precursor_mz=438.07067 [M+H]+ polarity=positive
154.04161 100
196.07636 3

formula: C19H20ClN3O3S2
precursor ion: C19H21ClN3O3S2+
fragments: 154.04161 C8H9ClN+
smiles: CCc1cc(-c2csc(S(=O)(=O)N3CCN(c4ccc(Cl)cc4)CC3)c2)on1
name: 1-(4-CHLOROPHENYL)-4-{[4-(3-ETHYL-1,2-OXAZOL-5-YL)THIOPHEN-2-YL]SULFONYL}PIPERAZINE
instrument: Orbitrap ID-X
collision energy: NCE 60%
